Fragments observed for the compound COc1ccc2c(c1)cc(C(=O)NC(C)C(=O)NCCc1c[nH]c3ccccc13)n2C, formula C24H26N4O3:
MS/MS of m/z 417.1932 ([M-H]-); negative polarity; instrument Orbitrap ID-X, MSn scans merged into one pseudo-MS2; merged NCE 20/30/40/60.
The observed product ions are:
113.0351: 1.00
41.9982: 0.89
417.1916: 0.24
159.0920: 0.16
274.1185: 0.09
256.1076: 0.05
144.0446: 0.04
160.0758: 0.03
